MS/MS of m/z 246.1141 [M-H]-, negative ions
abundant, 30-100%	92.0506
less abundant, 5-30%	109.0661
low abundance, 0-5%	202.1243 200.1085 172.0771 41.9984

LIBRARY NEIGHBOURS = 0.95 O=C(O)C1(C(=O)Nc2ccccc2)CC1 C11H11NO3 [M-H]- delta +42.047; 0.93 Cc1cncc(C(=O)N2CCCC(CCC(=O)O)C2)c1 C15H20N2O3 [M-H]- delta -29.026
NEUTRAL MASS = 247.1208
FORMULA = C14H17NO3
PRECURSOR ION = C14H16NO3-
FRAGMENTS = 202.1243 C13H16NO-, 200.1085 C13H14NO-, 109.0661 C7H9O-, 92.0506 C6H6N-
DIAGNOSTIC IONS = 41.9984 = cyanate
GROUPS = carboxylic acid; amide; benzene ring
SMILES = c1(NC(=O)C2CCCCC2C(=O)O)ccccc1
INSTRUMENT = Orbitrap ID-X
COLLISION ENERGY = NCE 60
